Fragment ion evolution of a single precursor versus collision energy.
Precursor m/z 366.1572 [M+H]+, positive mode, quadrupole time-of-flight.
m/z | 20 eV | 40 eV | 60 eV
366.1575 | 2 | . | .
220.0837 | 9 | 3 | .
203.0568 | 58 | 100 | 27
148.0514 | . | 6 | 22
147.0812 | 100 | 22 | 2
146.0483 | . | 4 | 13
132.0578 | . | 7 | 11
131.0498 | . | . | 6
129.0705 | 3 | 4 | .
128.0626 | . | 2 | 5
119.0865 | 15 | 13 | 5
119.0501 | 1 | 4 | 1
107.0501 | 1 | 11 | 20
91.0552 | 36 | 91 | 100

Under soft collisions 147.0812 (C10H11O+) leads; under hard collisions 91.0552 (C7H7+) leads.
{"fragments": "203.0568 C9H7N4O2+, 147.0812 C10H11O+, 119.0865 C9H11+, 107.0501 C7H7O+, 91.0552 C7H7+", "formula": "C19H19N5O3", "smiles": "C=CCOc1ccccc1CNC(=O)c1cnn(-c2ccc(=O)[nH]n2)c1C"}
